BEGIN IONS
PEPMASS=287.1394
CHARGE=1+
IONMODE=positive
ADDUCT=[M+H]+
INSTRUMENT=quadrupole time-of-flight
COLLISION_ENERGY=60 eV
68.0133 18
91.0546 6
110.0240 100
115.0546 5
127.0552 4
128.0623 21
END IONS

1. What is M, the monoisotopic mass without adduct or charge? 286.1317
2. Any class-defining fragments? 91.0546 = benzyl/tropylium
3. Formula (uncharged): C16H18N2O3
4. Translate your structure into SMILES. Cc1ocnc1C(=O)NCC1CCOC1c1ccccc1
5. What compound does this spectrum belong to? 5-methyl-N-{[(2R,3S)-2-phenyloxolan-3-yl]methyl}-1,3-oxazole-4-carboxamide
